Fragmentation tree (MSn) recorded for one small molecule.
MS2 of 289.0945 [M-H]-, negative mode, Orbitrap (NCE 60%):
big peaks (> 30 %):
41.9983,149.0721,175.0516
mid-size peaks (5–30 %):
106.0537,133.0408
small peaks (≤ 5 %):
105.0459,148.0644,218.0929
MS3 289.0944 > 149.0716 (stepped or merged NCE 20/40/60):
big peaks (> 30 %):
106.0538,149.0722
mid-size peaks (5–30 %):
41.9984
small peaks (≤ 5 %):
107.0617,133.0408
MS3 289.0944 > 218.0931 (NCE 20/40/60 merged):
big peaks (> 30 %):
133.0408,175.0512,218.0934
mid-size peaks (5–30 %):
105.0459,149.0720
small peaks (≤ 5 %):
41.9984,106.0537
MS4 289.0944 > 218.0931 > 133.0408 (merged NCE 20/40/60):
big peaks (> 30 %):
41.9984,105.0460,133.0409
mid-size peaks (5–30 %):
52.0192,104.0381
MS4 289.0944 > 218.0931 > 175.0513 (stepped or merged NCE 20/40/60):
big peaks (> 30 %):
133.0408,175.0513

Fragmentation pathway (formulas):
C13H13N4O4- -(C5H4N2O3)-> C8H9N2O-
C13H13N4O4- -(C2HNO2)-> C11H12N3O2- -(C4H7NO)-> C7H5N2O-
C13H13N4O4- -(C2HNO2)-> C11H12N3O2- -(C2H5N)-> C9H7N2O2-
formula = C13H14N4O4
smiles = CC(=O)Nc1ccc(NC(=O)CN2CC(=O)NC2=O)cc1
